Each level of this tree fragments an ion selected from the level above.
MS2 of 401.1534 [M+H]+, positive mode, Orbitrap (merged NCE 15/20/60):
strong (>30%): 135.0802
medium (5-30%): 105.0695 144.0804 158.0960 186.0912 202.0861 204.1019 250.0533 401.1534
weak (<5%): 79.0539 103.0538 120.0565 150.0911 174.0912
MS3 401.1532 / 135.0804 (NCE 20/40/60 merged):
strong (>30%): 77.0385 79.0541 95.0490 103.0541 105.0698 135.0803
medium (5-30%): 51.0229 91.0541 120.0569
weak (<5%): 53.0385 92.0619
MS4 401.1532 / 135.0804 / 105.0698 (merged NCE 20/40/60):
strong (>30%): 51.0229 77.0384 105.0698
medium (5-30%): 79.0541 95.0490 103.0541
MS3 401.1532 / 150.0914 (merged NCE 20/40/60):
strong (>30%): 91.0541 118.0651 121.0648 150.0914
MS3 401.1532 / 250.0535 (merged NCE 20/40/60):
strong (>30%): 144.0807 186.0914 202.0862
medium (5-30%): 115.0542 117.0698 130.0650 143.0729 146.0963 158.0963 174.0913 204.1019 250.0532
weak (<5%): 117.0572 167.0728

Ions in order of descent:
C21H25N2O4S+, minus C12H14N2O3S gives C9H11O+, minus CH2O gives C8H9+
C21H25N2O4S+, minus C12H13NO3S gives C9H12NO+
C21H25N2O4S+, minus C9H13NO gives C12H12NO3S+
Elemental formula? C21H24N2O4S. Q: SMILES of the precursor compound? COc1ccccc1CCNS(=O)(=O)c1cc2c3c(c1)CCC(=O)N3CCC2.
